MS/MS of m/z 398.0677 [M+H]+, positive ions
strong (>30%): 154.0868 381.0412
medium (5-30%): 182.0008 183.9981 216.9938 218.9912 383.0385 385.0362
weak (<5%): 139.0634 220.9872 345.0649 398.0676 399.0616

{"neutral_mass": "397.0596", "formula": "C17H17Cl2N3O4", "fragments": "381.0412 C17H15Cl2N2O4+; 216.9938 C8H7Cl2N2O+; 154.0868 C8H12NO2+", "neutral_losses": "H3N (ammonia) to 381.0412", "groups": "amide; methoxy; aniline nitrogen; benzene ring; aryl chloride", "smiles": "COc1ccc(OC)c(NC(=O)CNc2cc(C(N)=O)c(Cl)cc2Cl)c1", "instrument": "Bruker timsTOF Pro 2", "collision_energy": "20 eV", "ccs": "187.2"}
